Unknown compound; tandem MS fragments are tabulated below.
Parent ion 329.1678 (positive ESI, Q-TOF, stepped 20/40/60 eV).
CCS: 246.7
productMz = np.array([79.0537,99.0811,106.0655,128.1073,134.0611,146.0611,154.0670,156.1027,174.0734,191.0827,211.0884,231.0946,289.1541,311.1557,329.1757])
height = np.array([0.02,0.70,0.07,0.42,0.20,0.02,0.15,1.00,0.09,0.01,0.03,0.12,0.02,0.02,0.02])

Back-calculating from [M+H]+, 329.1678 - 1.0073 yields a neutral mass of 328.1605 Da.
Accurate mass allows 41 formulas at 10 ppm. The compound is C16H22F2N2O3 (+2.1 ppm, 6 rings plus double bonds).
Fragment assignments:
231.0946 C10H13F2N2O2+, loss of C6H10O
174.0734 C8H10F2NO+, loss of C8H13NO2
156.1027 C8H14NO2+, loss of C8H9F2NO
128.1073 C7H14NO+, loss of C9H9F2NO2
106.0655 C7H8N+, loss of C9H15F2NO3
99.0811 C6H11O+, loss of C10H12F2N2O2
Product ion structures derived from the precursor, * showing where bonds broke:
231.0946 *NCC(=O)Nc1c(C)cccc1OC(F)F
174.0734 *Nc1c(C)cccc1OC(F)F
156.1027 *C(=O)CNC(=O)CC(C)(C)C
128.1073 *CNC(=O)CC(C)(C)C
Note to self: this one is c1(C)cccc(OC(F)F)c1NC(=O)CNC(=O)CC(C)(C)C, C16H22F2N2O3.
